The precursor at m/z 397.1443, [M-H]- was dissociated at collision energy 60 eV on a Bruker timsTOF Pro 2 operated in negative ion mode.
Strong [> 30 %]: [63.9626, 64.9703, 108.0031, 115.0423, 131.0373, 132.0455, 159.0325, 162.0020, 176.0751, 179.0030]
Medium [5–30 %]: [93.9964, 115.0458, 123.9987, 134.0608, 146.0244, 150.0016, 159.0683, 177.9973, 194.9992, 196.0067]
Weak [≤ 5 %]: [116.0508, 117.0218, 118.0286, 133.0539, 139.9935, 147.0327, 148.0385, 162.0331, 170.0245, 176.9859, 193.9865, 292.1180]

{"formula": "C18H26N2O6S", "rdbe": "7", "smiles": "CC(O)C(NC(=O)c1cccc(S(=O)(=O)N(C)C2CCCCC2)c1)C(=O)O", "name": "2-({3-[cyclohexyl(methyl)sulfamoyl]phenyl}formamido)-3-hydroxybutanoic acid"}
